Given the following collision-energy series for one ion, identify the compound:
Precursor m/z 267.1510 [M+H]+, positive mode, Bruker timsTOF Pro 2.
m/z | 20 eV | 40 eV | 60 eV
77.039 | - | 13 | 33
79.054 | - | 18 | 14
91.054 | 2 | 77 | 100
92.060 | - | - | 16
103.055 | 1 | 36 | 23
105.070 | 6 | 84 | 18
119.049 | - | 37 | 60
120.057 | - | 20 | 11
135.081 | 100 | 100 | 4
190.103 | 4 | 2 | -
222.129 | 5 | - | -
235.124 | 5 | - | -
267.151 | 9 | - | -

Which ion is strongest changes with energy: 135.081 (C9H11O+) at the low end, 91.054 (C7H7+) at the high end.
{"fragments": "135.081 C9H11O+, 120.057 C8H8O+, 119.049 C8H7O+, 105.070 C8H9+, 103.055 C8H7+, 91.054 C7H7+, 79.054 C6H7+, 77.039 C6H5+", "formula": "C14H19FN2O2", "name": "(2S,4R)-4-fluoro-1-{[4-(methoxymethyl)phenyl]methyl}pyrrolidine-2-carboxamide", "smiles": "N1(Cc2ccc(COC)cc2)CC(F)CC1C(N)=O"}
